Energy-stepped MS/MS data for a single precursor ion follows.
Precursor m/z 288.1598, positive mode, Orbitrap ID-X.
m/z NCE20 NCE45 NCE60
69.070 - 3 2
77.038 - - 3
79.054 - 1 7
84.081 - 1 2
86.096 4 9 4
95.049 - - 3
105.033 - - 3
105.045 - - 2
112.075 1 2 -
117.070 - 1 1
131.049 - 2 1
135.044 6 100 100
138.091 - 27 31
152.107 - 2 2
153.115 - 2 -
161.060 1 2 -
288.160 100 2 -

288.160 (C17H22NO3+) dominates at low energy and 135.044 (C8H7O2+) at high energy.
Question: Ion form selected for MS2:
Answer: [M+H]+
Question: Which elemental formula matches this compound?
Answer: C17H21NO3
Question: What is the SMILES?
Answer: O=C(C=CCCc1ccc2c(c1)OCO2)N1CCCCC1
Question: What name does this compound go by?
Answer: Piperanine
Question: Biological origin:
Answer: Piper tuberculatum, Piper swartzianum, Piper nigrum and others
